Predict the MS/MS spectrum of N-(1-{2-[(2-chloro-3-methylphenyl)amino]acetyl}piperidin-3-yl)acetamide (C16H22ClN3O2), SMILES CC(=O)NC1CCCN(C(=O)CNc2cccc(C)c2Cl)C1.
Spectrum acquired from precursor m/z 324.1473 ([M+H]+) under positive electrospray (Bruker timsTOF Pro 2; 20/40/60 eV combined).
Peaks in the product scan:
[84.0809,31] [C5H10N+] [91.0544,23] [C7H7+] [117.0577,7] [C8H7N+] [118.0653,6] [C8H8N+] [143.1187,64] [C7H15N2O+] [154.0425,100] [C8H9ClN+] [324.1481,25] [C16H23ClN3O2+].
Ion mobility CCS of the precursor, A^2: 174.2
